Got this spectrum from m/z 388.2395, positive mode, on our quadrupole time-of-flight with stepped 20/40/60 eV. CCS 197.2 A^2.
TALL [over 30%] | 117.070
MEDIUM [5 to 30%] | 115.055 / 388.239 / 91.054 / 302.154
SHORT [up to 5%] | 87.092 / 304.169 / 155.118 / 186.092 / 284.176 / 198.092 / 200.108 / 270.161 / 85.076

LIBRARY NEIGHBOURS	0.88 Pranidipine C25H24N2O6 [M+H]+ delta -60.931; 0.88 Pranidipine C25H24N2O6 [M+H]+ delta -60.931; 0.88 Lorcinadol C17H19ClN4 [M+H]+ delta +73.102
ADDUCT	[M+H]+
CANDIDATE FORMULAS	C25H29N3O (+3.0 ppm), C15H35F2N5S2 (+5.2 ppm), C12H34ClN9OS (+6.9 ppm), C17H28F3N7 (-9.3 ppm); 45 CHNOPSFCl formulas within 10 ppm
FORMULA	C25H29N3O
PRECURSOR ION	C25H30N3O+
FRAGMENTS	117.070 C9H9+, 115.055 C9H7+, 91.054 C7H7+
GROUPS	amide; tertiary amine; benzene ring; indole; piperazine
SMILES	O=C(CCCc1c[nH]c2ccccc12)N1CCN(CC=Cc2ccccc2)CC1
